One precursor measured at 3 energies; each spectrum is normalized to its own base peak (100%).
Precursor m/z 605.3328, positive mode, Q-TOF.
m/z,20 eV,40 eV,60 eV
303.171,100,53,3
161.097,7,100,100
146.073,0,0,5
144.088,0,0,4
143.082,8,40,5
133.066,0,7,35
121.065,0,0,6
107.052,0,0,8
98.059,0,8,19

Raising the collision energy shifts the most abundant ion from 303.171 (C17H23N2O3+) to 161.097 (C11H13O+).
{"adduct": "[2M+H]+", "fragments": "303.171 C17H23N2O3+; 161.097 C11H13O+; 143.082 C6H11N2O2+; 133.066 C9H9O+; 98.059 C5H8NO+", "formula": "C17H22N2O3", "smiles": "COc1cccc(C2(NC(=O)C3CCC(=O)N3C)CCC2)c1"}
